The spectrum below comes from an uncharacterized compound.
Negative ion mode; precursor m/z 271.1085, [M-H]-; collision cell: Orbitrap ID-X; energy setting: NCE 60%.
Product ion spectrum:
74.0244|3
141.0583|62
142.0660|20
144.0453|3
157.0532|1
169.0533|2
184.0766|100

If [M-H]- is correct, the neutral compound is 271.1085 + 1.0073 = 272.1158 Da.
Formula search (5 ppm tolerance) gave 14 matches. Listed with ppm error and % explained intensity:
C15H16N2O3 -1.2 ppm, 100%
C7H18ClFN6O2 -2.2 ppm, 56%
C9H17N6O2P +2.6 ppm, 100%
C8H13FN8O2 +4.5 ppm, 100%
Rather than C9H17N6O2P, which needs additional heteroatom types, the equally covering C15H16N2O3 is selected (-1.2 ppm, RDBE 9).
Candidate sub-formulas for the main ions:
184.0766 C12H10NO-, loss of C3H5NO2
142.0660 C10H8N-, loss of C5H7NO3
141.0583 C10H7N-, loss of C5H8NO3
The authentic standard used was L-ANAP, C15H16N2O3, SMILES CC(=O)c1ccc2cc(NCC(N)C(=O)O)ccc2c1.
